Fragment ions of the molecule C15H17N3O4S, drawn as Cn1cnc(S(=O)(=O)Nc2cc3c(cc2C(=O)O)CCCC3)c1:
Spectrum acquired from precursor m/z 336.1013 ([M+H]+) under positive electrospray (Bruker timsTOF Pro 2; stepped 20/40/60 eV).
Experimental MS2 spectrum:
{"productMz": [336.103, 318.092, 254.130, 226.098, 212.083, 191.095, 185.108, 173.084], "i": [0.848, 1.000, 0.574, 0.113, 0.240, 0.200, 0.187, 0.180]}
CCS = 176.4
